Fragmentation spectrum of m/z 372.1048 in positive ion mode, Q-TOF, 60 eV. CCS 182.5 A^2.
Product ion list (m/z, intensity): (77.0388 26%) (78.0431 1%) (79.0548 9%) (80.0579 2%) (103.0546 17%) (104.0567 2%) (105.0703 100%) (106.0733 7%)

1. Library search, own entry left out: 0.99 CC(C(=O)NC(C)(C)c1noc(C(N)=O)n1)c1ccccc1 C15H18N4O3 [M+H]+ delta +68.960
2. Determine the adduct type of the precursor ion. [M+Na]+
3. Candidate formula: C18H20FNO3S
4. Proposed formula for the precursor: C18H20FNNaO3S+
5. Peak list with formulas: 105.0703 C8H9+; 103.0546 C8H7+; 79.0548 C6H7+; 77.0388 C6H5+
6. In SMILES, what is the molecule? Cc1ccccc1CS(=O)(=O)CC(=O)N(C)Cc1ccccc1F
